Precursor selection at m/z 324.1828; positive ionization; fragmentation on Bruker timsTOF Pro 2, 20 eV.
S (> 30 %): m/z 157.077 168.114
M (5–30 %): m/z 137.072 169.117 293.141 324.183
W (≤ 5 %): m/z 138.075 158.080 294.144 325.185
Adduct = [M+H]+
Candidate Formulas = C15H30FNOS2 (+0.7 ppm), C18H21N5O (+2.8 ppm), C18H29NS2 (+4.3 ppm), C13H27FN3O3P (-5.8 ppm); 21 CHNOPSFCl formulas within 10 ppm
Formula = C18H21N5O
Smiles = CCc1cc(C(=O)N(C)Cc2cc(-c3ccccc3)[nH]n2)nn1C
